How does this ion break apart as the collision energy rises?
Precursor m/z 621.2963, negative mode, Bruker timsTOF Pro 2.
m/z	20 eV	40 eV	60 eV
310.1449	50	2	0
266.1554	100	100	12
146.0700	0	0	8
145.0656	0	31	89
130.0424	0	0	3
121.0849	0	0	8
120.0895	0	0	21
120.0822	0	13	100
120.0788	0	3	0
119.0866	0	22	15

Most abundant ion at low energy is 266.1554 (C18H20NO-); at high energy it is 120.0822 (C8H10N-).
Question: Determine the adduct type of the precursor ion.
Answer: [2M-H]-
Question: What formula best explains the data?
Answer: C19H21NO3
Question: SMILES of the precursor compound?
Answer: CCc1ccccc1CC(=O)Nc1cccc(C(C)C(=O)O)c1
